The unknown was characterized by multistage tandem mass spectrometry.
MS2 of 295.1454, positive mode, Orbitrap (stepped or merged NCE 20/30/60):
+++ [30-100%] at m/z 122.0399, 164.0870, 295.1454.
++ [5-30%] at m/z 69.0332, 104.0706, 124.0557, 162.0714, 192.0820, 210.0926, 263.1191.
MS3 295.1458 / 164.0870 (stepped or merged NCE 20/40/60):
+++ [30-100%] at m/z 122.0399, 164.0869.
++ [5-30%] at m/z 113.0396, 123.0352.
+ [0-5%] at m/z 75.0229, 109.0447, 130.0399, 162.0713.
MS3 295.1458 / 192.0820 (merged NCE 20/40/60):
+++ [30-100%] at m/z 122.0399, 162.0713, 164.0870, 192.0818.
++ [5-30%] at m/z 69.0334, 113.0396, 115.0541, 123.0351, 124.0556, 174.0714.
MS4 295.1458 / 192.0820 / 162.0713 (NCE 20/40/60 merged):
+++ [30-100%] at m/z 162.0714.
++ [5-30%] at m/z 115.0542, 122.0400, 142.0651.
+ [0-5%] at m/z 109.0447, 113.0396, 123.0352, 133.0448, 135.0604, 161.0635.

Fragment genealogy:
C15H20FN2O3+, minus C5H9NO3 gives C10H11FN+
C15H20FN2O3+, minus C4H9NO2 gives C11H11FNO+, minus CH2O gives C10H9FN+
Q: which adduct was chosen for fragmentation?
[M+H]+
Give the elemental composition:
C15H19FN2O3
Which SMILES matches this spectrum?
COC(=O)CCNC(=O)C1CCN(c2ccccc2F)C1
